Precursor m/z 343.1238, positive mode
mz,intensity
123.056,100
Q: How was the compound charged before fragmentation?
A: [M+H]+
Q: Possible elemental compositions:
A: C12H24FN2O4PS (-3.9 ppm), C11H17F3N4O5 (+4.1 ppm), C17H18N4O2S (+4.3 ppm), C10H18F3N6O2P (-4.6 ppm); 78 CHNOPSFCl formulas within 10 ppm
Q: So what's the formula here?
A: C17H18N4O2S
Q: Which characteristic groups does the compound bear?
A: amide; methoxy; benzene ring; pyrazole; thiazole
Q: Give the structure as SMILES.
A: COc1ccc(C)cc1-c1csc(NC(=O)c2cnn(C)c2C)n1
Q: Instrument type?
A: Bruker timsTOF Pro 2
Q: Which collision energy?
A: 40 eV
